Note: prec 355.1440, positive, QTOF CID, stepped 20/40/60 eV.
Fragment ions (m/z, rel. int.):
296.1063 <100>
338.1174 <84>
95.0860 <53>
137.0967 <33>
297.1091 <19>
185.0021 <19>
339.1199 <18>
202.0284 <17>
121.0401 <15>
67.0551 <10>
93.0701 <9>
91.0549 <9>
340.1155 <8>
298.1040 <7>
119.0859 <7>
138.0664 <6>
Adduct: [M+H]+
Formula: C15H22N4O4S
Smiles: O=C(N)CC(NC(=O)c1ccnc(S(N)(=O)=O)c1)C1CCCCC1
Name: 3-cyclohexyl-3-[(2-sulfamoylpyridin-4-yl)formamido]propanamide
